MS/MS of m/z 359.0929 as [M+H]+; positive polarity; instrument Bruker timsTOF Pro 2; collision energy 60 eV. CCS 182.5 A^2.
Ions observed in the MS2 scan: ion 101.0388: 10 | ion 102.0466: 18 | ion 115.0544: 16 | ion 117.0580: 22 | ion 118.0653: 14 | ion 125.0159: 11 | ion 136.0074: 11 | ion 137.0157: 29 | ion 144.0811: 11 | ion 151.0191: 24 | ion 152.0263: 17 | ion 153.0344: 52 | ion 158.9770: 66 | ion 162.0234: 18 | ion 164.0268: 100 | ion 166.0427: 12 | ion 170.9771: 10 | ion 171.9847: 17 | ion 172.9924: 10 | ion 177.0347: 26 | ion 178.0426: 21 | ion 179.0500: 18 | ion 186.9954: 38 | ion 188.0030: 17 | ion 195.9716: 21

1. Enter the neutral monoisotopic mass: 358.0851
2. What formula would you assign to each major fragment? 195.9716 C9H4Cl2N+; 188.0030 C8H8Cl2N+; 178.0426 C10H9ClN+; 164.0268 C9H7ClN+; 162.0234 C10H7Cl+; 158.9770 C7H5Cl2+; 137.0157 C8H6Cl+; 102.0466 C8H6+
3. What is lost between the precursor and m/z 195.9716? C7H17NO3
4. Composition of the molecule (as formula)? C16H20Cl2N2O3
5. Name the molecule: 2-(3,4-dichlorophenyl)-N-(oxan-4-yl)morpholine-4-carboxamide
6. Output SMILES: O=C(NC1CCOCC1)N1CCOC(c2ccc(Cl)c(Cl)c2)C1
